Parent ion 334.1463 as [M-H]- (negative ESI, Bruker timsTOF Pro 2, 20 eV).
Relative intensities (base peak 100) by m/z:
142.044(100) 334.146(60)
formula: C14H21N7OS
fragments: 142.044 C5H8N3S-
smiles: CCCc1nnc(NC(=O)NCc2nnc3n2CCCCC3)s1
